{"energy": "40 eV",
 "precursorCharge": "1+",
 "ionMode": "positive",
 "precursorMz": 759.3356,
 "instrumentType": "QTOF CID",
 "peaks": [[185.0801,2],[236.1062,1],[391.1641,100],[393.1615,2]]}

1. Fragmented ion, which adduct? [2M+Na]+
2. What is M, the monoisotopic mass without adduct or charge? 368.1736
3. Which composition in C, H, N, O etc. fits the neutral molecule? C21H24N2O4
4. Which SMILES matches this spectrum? O=C(CN1CCCC1C(=O)O)NCc1ccccc1COc1ccccc1
